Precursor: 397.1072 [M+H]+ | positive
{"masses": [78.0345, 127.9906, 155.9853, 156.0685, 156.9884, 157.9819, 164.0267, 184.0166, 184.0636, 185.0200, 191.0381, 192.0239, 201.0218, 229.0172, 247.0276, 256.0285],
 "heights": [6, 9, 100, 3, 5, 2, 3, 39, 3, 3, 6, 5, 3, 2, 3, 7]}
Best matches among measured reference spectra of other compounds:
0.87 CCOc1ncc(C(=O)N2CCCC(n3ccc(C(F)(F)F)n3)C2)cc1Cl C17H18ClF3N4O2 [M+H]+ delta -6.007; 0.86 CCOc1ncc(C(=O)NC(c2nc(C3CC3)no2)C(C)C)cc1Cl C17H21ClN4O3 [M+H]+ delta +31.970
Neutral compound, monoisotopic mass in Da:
396.0989
Formula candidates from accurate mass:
C20H17ClN4O3 (+2.5 ppm), C10H20F3N4O7P (-5.7 ppm), C20H20Cl2F2N2 (+7.0 ppm), C21H20N2O2S2 (+8.3 ppm), C18H24ClF3S2 (+9.9 ppm); 202 CHNOPSFCl formulas within 10 ppm
State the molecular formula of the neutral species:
C20H17ClN4O3
Proposed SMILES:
c1c(C(=O)Nc2cccc(C(=O)Nc3ccccn3)c2)cnc(OCC)c1Cl
Chemical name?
5-chloro-6-ethoxy-N-{3-[(pyridin-2-yl)carbamoyl]phenyl}pyridine-3-carboxamide
Instrument:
Bruker timsTOF Pro 2
Collision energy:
60 eV
Collision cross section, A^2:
204.7
